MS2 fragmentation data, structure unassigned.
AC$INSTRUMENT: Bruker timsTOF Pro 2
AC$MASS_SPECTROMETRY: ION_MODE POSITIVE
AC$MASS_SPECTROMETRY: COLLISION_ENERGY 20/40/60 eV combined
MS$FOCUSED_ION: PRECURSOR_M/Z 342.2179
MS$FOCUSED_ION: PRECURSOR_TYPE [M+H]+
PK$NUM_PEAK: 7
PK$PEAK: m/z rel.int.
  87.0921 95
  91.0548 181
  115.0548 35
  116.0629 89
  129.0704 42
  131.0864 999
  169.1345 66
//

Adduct [M+H]+ -> M = 342.2179 - 1.0073 = 341.2106 Da
Note: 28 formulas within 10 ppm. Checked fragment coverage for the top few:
C20H27N3O2 +0.9 ppm, 100%
C13H27N9S -1.1 ppm, 96%
C13H24FN9O +5.4 ppm, 100%
C16H23N9 +8.7 ppm, 96%
Fragment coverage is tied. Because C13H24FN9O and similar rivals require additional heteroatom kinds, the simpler C20H27N3O2 is chosen (+0.9 ppm; RDBE 9).
Assigned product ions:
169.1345 C9H17N2O+, loss of C11H11NO
131.0864 C10H11+, loss of C10H17N3O2
116.0629 C9H8+, loss of C11H20N3O2
91.0548 C7H7+, loss of C13H21N3O2; benzyl/tropylium
87.0921 C4H11N2+, loss of C16H17NO2
Putative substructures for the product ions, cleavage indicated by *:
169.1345 *N1CCN(C(=O)C2CCC2)CC1
131.0864 *Cc1ccc2c(c1)CCC2
116.0629 *c1ccc2c(c1)CCC2
87.0921 *N1CCN(*)CC1
These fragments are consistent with 4-cyclobutanecarbonyl-N-[(2,3-dihydro-1H-inden-5-yl)methyl]piperazine-1-carboxamide, C20H27N3O2 (O=C(NCc1ccc2c(c1)CCC2)N1CCN(C(=O)C2CCC2)CC1).
